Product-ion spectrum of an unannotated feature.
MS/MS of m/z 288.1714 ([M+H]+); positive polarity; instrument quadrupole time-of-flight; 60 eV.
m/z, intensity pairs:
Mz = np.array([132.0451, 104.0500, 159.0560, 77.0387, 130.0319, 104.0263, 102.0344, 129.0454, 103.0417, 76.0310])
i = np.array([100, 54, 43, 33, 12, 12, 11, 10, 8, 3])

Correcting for [M+H]+, the parent compound comes out at 288.1714 - 1.0073 = 287.1641 Da.
Mass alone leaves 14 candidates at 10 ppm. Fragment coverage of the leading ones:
C9H21N9S +0.2 ppm, 31%
C16H21N3O2 +2.6 ppm, 93%
C9H18FN9O +8.0 ppm, 38%
Going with C16H21N3O2 here - most fragments fit it, +2.6 ppm off, RDBE 8.
Identify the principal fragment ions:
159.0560 C9H7N2O+, loss of C7H15NO
129.0454 C8H5N2+, loss of C8H17NO2
77.0387 C6H5+, loss of C10H17N3O2; phenyl
Answer: C16H21N3O2, c1cccc2cnn(CC(=O)N(C(C)C)C(C)C)c(=O)c12
